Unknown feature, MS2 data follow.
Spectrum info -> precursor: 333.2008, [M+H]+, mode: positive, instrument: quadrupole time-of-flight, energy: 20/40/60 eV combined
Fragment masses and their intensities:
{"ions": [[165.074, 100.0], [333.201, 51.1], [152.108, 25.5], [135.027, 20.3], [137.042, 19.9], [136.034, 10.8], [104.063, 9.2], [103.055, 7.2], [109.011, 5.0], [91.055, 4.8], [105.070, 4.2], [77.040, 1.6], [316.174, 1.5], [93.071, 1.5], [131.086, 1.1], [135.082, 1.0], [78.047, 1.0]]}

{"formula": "C19H28N2OS", "smiles": "CCSc1ccc(C(C)NC(=O)CC2CC3CCC(C2)N3)cc1"}
